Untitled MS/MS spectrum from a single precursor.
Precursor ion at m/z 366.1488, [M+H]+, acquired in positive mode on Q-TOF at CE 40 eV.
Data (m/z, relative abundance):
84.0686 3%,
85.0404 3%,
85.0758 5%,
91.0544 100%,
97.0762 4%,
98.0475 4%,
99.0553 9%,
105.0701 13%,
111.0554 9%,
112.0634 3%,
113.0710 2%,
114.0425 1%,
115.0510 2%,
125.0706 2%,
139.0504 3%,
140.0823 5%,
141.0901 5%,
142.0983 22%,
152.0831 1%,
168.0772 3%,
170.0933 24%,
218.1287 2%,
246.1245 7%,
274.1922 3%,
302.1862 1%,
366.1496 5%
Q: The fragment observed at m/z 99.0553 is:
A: C4H7N2O+
Q: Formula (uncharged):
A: C17H23N3O4S
Q: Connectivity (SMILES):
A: CC(C)(C)c1ccccc1S(=O)(=O)N1CCN2C(=O)C(=O)NCC2C1
Q: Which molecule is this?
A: 8-(2-tert-butylbenzenesulfonyl)-octahydro-1H-[1,4]diazino[1,2-a]pyrazine-3,4-dione
